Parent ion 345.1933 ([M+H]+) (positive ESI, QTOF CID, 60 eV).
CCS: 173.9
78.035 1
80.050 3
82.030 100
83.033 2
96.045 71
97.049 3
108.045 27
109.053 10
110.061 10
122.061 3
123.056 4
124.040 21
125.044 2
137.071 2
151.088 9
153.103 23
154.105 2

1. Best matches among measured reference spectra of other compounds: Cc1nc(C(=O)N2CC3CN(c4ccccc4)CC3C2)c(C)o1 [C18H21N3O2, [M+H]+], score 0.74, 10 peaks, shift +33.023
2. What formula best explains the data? C18H24N4O3
3. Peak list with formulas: 153.103 C8H13N2O+; 124.040 C6H6NO2+; 108.045 C6H6NO+; 96.045 C5H6NO+; 82.030 C4H4NO+
4. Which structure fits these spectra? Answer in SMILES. Cc1noc(C)c1C(=O)N1CCC(Oc2ccnc(CN(C)C)c2)C1
5. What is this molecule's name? [(4-{[1-(3,5-dimethyl-1,2-oxazole-4-carbonyl)pyrrolidin-3-yl]oxy}pyridin-2-yl)methyl]dimethylamine
